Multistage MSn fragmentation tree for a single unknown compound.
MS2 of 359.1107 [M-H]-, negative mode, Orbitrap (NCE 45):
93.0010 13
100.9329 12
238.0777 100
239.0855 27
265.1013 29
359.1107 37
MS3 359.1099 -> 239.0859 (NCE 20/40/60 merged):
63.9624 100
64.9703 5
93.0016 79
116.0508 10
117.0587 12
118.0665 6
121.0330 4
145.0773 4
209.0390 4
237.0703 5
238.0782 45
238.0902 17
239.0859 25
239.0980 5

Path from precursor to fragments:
C15H23N2O4S2- -(C4H8O2S)-> C11H15N2O2S-
What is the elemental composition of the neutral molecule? C15H24N2O4S2. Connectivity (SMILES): CCS(=O)(=O)N1CCc2ccc(NS(=O)(=O)CC(C)C)cc2C1.
